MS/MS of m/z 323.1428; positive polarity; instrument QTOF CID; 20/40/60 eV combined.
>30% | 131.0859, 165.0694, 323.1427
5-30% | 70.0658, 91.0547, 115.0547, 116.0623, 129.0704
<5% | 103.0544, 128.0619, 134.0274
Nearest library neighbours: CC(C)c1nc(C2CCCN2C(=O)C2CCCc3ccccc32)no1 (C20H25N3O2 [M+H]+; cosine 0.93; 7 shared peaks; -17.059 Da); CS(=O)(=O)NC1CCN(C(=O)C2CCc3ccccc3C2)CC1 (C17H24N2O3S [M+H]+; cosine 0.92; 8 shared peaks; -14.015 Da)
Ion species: [M+H]+
Formulas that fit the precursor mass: C16H22N2O3S (+1.3 ppm), C15H24ClFO4 (+2.5 ppm), C18H20F2O3 (-7.8 ppm); 45 CHNOPSFCl formulas within 10 ppm
From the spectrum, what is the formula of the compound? C16H22N2O3S
Precursor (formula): C16H23N2O3S+
Candidate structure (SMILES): CNS(=O)(=O)C1CCN(C(=O)Cc2ccc3c(c2)CCC3)C1
What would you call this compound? 1-[2-(2,3-dihydro-1H-inden-5-yl)acetyl]-N-methylpyrrolidine-3-sulfonamide
